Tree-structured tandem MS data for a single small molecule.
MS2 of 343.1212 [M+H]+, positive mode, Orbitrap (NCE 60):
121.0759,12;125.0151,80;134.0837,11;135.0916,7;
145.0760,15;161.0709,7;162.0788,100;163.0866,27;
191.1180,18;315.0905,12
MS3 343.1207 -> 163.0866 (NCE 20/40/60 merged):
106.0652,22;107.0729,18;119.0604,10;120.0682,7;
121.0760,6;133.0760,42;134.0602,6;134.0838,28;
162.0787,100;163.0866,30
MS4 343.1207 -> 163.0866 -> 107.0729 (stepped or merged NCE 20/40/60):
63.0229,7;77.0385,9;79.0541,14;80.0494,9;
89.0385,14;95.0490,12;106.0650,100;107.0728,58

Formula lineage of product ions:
C19H20ClN2O2+ -(C10H9ClO)-> C9H11N2O+ -(C2H2NO)-> C7H9N+
formula: C19H19ClN2O2
smiles: CCN1C(=O)CCc2cc(NC(=O)Cc3ccccc3Cl)ccc21
name: 2-(2-chlorophenyl)-N-(1-ethyl-2-oxo-1,2,3,4-tetrahydroquinolin-6-yl)acetamide
